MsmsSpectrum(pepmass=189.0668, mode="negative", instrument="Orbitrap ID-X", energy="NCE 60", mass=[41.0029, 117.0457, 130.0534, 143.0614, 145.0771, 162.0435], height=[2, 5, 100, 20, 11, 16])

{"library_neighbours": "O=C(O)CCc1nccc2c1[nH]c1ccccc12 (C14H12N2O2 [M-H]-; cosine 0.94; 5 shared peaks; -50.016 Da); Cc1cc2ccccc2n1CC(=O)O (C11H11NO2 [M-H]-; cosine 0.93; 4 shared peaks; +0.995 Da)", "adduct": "[M-H]-", "formula": "C10H10N2O2", "fragments": "145.0771 C9H9N2-; 143.0614 C9H7N2-; 130.0534 C8H6N2-; 117.0457 C7H5N2-", "class": "Organoheterocyclic compounds > Benzimidazoles", "smiles": "O=C(O)CCc1nc2ccccc2[nH]1", "name": "Procodazole"}
